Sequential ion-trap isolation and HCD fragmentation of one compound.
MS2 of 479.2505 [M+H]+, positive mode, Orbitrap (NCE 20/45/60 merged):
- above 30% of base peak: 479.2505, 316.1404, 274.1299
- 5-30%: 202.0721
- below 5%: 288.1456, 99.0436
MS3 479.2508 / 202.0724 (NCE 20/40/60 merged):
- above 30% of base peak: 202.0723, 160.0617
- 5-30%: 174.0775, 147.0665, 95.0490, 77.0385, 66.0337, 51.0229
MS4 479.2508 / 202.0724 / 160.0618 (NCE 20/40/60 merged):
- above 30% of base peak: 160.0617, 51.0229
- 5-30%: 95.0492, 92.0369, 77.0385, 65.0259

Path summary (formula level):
C24H31N8O3+, minus C15H23N3O2 gives C9H8N5O+, minus C2H2O gives C7H6N5+
Give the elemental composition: C24H30N8O3
Connectivity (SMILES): N1(c2ccccn2)CCN(C(=O)CCc2nnc3ccc(N4CCC5(CC4)OCCO5)nn23)CC1
